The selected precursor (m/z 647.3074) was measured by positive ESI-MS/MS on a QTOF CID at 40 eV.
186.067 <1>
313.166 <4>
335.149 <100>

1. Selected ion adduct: [2M+Na]+
2. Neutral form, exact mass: 312.1586
3. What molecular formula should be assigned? C17H20N4O2
4. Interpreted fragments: 335.149 C17H20N4NaO2+
5. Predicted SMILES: Cc1nn(-c2ccccc2)nc1C(=O)N1CCOC2CCCC21
6. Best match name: 4-methyl-5-{octahydrocyclopenta[b][1,4]oxazine-4-carbonyl}-2-phenyl-2H-1,2,3-triazole
